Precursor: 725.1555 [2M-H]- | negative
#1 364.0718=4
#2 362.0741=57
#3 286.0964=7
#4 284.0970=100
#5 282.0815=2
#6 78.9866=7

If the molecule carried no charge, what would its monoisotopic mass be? 363.0820
Provide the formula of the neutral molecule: C14H19ClFN3O3S
Output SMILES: CC(NS(C)(=O)=O)C(=O)NC1CCN(c2ccc(F)c(Cl)c2)C1
Instrument: Bruker timsTOF Pro 2
Collision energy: 60 eV
CCS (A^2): 248.8
